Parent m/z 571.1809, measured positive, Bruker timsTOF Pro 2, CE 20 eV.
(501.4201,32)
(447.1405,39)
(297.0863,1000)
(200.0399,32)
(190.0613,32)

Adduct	[2M+Na]+
Formula	C14H14N2O4
Rdbe	9
